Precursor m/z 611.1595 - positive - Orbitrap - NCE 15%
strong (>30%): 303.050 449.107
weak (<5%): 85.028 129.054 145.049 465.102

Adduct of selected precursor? [M+H]+
Monoisotopic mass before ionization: 610.1534
Can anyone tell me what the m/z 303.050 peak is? C15H11O7+
Elemental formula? C27H30O16
What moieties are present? phenol, alcohol, glycoside, benzene ring
Deduced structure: CC1OC(Oc2cc(O)c3c(=O)c(OC4OC(CO)C(O)C(O)C4O)c(-c4ccc(O)cc4)oc3c2O)C(O)C(O)C1O
What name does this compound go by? Sinocrassoside C1
